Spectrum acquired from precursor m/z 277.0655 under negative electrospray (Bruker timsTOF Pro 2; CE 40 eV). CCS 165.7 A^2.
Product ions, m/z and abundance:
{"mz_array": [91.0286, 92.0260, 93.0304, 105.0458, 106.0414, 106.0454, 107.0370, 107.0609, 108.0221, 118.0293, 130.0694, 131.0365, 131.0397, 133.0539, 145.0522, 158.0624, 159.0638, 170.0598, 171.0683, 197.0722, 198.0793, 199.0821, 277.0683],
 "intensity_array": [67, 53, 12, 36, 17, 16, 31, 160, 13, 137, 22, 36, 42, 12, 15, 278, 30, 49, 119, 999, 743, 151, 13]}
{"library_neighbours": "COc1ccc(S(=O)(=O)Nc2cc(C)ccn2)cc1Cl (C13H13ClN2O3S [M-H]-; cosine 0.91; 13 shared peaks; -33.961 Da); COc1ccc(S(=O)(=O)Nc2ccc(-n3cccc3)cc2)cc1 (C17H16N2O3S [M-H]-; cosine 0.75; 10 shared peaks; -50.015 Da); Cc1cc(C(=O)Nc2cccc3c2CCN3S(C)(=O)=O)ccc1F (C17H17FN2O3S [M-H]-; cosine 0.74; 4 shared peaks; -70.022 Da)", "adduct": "[M-H]-", "candidate_formulas": "C13H14N2O3S (+0.9 ppm), C11H16F2N2S2 (+1.7 ppm), C13H12ClFN4 (-2.4 ppm), C11H16FO5P (+3.0 ppm), C10H16Cl2N4O (+9.6 ppm); 42 CHNOPSFCl formulas within 10 ppm", "formula": "C13H14N2O3S", "fragments": "107.0609 C6H7N2-, 105.0458 C6H5N2-, 92.0260 C6H4O-, 91.0286 C5H3N2-", "smiles": "COc1ccc(S(=O)(=O)Nc2cc(C)ccn2)cc1"}
